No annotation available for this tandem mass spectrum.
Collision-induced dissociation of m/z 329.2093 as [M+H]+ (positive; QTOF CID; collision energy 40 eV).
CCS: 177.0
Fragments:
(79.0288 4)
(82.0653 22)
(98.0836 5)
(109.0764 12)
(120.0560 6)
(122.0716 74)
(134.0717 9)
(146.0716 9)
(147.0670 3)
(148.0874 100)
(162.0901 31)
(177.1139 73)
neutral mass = 328.2012
precursor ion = C17H25N6O+
fragments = 177.1139 C9H13N4+, 148.0874 C8H10N3+, 122.0716 C6H8N3+
formula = C17H24N6O
smiles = c1cncc(N2CCN(CC3CCOC3c3ccnn3C)CC2)n1
